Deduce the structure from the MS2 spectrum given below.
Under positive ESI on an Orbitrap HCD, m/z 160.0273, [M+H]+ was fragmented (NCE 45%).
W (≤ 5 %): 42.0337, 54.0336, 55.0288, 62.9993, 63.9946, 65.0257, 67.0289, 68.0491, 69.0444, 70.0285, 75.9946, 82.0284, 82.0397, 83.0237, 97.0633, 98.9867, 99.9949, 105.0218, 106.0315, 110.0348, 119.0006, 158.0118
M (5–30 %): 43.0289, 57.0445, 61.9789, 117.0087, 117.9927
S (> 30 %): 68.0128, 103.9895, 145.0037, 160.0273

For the [M+H]+ case the neutral comes to 160.0273 - 1.0073 = 159.0200 Da.
Of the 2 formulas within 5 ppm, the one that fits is C5H6ClN3O (+0.5 ppm, RDBE 4).
Product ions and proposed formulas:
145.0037 C4H4ClN3O+, loss of a methyl radical (CH3)
117.0087 C3H4ClN3+, loss of C2H3O
Fragment-to-structure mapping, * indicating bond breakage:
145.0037 *Oc1cc(Cl)nnc1N
Final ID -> COc1cc(Cl)nnc1N | C5H6ClN3O
